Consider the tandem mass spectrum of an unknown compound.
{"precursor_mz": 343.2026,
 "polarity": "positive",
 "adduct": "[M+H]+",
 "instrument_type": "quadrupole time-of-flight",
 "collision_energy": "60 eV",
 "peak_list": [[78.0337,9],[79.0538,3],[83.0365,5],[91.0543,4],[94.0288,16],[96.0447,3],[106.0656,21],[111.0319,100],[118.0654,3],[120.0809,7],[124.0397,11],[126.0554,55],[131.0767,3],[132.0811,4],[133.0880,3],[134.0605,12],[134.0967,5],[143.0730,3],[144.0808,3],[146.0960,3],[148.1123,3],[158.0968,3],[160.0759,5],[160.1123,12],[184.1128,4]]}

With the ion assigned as [M+H]+, the free molecule has mass 343.2026 - 1.0073 = 342.1953.
Exam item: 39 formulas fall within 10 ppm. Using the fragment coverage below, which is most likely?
C20H26N2O3 +2.9 ppm, 96%
C14H27N6O2P +5.9 ppm, 95%
C13H23FN8O2 +7.4 ppm, 96%
Candidate C20H26N2O3 preferred (+2.9 ppm, RDBE 9); candidates such as C13H23FN8O2 achieve the same coverage only with more heteroatom kinds.
Major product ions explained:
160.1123 C11H14N+, loss of C9H13NO3
126.0554 C6H8NO2+, loss of C14H19NO
124.0397 C6H6NO2+, loss of C14H21NO
111.0319 C5H5NO2+, loss of C15H22NO
94.0288 C5H4NO+, loss of C15H23NO2
Pretty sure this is COc1ncccc1OCC(=O)Nc1c(C(C)C)cccc1C(C)C - formula checks out as C20H26N2O3.
